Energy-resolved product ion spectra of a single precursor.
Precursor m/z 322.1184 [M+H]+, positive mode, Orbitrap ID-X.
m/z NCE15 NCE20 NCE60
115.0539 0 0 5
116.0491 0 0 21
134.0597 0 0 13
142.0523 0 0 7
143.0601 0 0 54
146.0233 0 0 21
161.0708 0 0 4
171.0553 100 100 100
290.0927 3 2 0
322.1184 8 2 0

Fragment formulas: 171.0553 C10H7N2O+, 146.0233 C8H4NO2+, 143.0601 C9H7N2+, 134.0597 C8H8NO+. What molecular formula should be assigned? C18H15N3O3. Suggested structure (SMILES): COC(=O)c1ccccc1NC(=O)c1ccc(-n2cccn2)cc1. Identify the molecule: methyl 2-[4-(1H-pyrazol-1-yl)benzamido]benzoate.
